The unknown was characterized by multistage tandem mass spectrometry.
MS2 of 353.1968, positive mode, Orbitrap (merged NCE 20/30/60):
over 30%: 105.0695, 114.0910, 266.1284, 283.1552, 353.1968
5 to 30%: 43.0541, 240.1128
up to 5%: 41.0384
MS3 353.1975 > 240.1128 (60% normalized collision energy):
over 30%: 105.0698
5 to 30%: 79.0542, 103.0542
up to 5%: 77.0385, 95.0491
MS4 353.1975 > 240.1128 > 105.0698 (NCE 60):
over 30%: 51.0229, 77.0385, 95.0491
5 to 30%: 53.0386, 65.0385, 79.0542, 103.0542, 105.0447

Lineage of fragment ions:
C20H25N4O2+ -(C6H11NO)-> C14H14N3O+ -(C6H5N3O)-> C8H9+
Adduct: [M+H]+
Formula: C20H24N4O2
Smiles: Cc1cccc(Cn2c(=O)n(CCNC(=O)C(C)C)c3ncccc32)c1
Name: 2-METHYL-N-(2-{1-[(3-METHYLPHENYL)METHYL]-2-OXO-1H,2H,3H-IMIDAZO[4,5-B]PYRIDIN-3-YL}ETHYL)PROPANAMIDE
